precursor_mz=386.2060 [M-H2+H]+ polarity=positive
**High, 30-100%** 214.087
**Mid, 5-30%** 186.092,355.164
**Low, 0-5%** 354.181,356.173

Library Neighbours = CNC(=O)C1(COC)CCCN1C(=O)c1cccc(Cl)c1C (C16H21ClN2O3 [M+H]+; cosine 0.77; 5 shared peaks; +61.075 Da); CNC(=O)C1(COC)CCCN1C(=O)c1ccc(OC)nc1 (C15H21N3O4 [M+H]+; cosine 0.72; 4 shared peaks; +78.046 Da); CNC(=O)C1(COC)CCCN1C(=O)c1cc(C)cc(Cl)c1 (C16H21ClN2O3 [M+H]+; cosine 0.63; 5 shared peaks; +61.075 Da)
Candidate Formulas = C12H28F3N9S (+0.8 ppm), C21H29N3O4 (-3.7 ppm), C11H30FN9O3S (-8.4 ppm), C18H36Cl2FNO2 (+9.5 ppm); 56 CHNOPSFCl formulas within 10 ppm
Formula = C21H29N3O4
Precursor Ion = C21H28N3O4+
Rdbe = 9
Smiles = CNC(=O)C1(COC)CCCN1C(=O)C(C(C)C)N1Cc2ccccc2C1=O
Instrument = Bruker timsTOF Pro 2
Collision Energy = 20 eV
Ccs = 188.4
